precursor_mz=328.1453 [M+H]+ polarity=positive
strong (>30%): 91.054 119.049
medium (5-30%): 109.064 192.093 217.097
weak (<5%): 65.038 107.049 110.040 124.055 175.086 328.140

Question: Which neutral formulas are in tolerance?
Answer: C18H18FN3O2 (-0.9 ppm), C11H15F2N9O (+3.9 ppm), C15H19F2N3O3 (-4.4 ppm); 22 CHNOPSFCl formulas within 5 ppm
Question: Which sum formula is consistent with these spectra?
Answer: C18H18FN3O2
Question: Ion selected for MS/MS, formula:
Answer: C18H19FN3O2+
Question: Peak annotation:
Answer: 217.097 C12H13N2O2+; 119.049 C8H7O+; 91.054 C7H7+
Question: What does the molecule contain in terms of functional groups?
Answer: amide; benzene ring; aryl fluoride
Question: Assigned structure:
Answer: CC(CC(=O)Nc1ccc(F)cc1)=NNC(=O)c1ccccc1C
Question: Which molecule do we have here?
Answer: N-(4-fluorophenyl)-3-[(2-methylbenzoyl)hydrazono]butanamide
Question: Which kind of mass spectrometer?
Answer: Orbitrap ID-X
Question: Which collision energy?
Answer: merged NCE 15/20/60
